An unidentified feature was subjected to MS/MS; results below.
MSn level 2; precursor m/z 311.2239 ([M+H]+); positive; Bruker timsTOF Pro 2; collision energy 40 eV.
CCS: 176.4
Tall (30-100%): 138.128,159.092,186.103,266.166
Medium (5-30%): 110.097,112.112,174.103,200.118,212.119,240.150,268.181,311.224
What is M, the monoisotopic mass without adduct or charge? 310.2157. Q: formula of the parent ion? C19H27N4+. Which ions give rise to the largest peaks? 268.181 C17H22N3+; 266.166 C17H20N3+; 186.103 C11H12N3+; 159.092 C10H11N2+; 138.128 C9H16N+. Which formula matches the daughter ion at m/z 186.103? C11H12N3+. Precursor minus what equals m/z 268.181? C2H5N. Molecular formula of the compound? C19H26N4. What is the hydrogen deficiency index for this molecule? 9. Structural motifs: tertiary amine, aniline nitrogen, benzene ring, piperidine, pyrimidine. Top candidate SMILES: Cc1cc2ncnc(N3CCCC4CN(C)CCC43)c2cc1C.
